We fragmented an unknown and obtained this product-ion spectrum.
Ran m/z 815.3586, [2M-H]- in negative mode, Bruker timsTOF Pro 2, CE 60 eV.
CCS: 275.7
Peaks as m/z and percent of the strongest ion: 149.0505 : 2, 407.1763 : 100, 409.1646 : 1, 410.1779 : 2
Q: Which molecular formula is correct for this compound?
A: C19H28N4O4S
Q: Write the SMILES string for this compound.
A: CC(=O)Nc1ccc(S(=O)(=O)N2CCN(C(=O)N3CCCCCC3)CC2)cc1
